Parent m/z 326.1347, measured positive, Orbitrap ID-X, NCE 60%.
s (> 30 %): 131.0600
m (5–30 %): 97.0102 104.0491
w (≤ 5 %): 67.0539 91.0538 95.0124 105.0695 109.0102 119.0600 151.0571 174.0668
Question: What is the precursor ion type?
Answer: [M+H]+
Question: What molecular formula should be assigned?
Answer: C15H23N3OS2
Question: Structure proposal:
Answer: CCc1c(C(=O)NNC(=S)NC2CCCCC2)csc1C
